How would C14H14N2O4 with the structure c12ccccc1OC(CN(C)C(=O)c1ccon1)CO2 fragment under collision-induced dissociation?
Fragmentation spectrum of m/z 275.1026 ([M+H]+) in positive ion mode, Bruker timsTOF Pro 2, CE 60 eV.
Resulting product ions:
TALL (30-100%):
77.0387 [C6H5+], 91.0545 [C7H7+], 96.0083 [C4H2NO2+], 103.0547 [C8H7+]
MEDIUM (5-30%):
65.0386 [C5H5+], 78.0344 [C5H4N+], 80.0494 [C5H6N+], 81.0338 [C5H5O+], 84.0447 [C4H6NO+], 121.0285 [C7H5O2+]
SHORT (0-5%):
79.0423 [C5H5N+], 93.0690 [C7H9+], 95.0496 [C6H7O+], 107.0496 [C7H7O+], 109.0769 [C6H9N2+], 131.0480 [C9H7O+]
CCS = 156.0
